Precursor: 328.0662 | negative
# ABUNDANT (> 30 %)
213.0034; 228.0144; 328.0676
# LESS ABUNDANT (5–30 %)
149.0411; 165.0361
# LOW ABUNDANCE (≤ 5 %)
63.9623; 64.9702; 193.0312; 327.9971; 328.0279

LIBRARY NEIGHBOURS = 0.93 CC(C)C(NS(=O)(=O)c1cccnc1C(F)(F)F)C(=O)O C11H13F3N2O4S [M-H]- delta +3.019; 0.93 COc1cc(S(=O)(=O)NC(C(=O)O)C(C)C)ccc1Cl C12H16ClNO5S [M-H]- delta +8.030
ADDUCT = [M-H]-
CANDIDATE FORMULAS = C14H16FNO5S (+0.5 ppm), C11H18Cl2F5N (-0.5 ppm), C9H11F4N5O4 (-3.8 ppm); 34 CHNOPSFCl formulas within 5 ppm
FORMULA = C14H16FNO5S
SMILES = Cc1c(S(=O)(=O)NC(C(=O)O)C(C)C)oc2ccc(F)cc12
INSTRUMENT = Orbitrap ID-X
COLLISION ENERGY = NCE 20%
